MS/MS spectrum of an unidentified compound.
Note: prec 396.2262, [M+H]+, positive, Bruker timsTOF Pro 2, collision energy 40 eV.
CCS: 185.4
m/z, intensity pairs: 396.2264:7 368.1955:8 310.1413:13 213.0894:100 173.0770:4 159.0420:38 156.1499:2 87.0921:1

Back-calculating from [M+H]+, 396.2262 - 1.0073 yields a neutral mass of 395.2189 Da.
Mass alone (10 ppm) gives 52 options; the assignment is C21H28F3N3O, error +1.2 ppm, RDBE 8.
Top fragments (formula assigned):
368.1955 C19H25F3N3O+, loss of ethylene (C2H4)
310.1413 C17H19F3NO+, loss of C4H10N2
213.0894 C12H12F3+, loss of C9H17N3O
159.0420 C8H6F3+, loss of C13H23N3O
Interpreted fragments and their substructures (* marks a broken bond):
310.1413 *C1CCN(C(=O)C2(c3cccc(C(F)(F)F)c3)CCCC2)C1
213.0894 *C1(c2cccc(C(F)(F)F)c2)CCCC1
The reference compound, O=C(N1CCC(N2CCNCC2)C1)C1(c2cccc(C(F)(F)F)c2)CCCC1, has the formula C21H28F3N3O.
